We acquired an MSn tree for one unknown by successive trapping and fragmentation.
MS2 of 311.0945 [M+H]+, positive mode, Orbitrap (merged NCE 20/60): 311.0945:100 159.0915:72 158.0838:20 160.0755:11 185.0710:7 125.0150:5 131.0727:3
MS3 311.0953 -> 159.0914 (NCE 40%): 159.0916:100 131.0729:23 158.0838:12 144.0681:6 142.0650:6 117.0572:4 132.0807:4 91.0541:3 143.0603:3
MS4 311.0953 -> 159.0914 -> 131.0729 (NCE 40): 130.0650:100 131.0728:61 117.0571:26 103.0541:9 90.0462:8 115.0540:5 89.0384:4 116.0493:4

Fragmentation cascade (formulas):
C18H16ClN2O+ -(C8H5ClO)-> C10H11N2+ -(CH2N)-> C9H9N+
1. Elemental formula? C18H15ClN2O
2. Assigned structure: Cc1ccc2c(NC(=O)Cc3ccc(Cl)cc3)cccc2n1
